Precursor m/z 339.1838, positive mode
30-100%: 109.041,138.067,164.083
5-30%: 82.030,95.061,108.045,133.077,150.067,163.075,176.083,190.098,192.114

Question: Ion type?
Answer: [M+H]+
Question: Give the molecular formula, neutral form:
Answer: C16H23FN4O3
Question: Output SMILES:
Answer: COc1ccnc(N2CCC(C(=O)N3CC(F)CC3CO)CC2)n1
Question: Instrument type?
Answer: Bruker timsTOF Pro 2
Question: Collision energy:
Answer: 60 eV
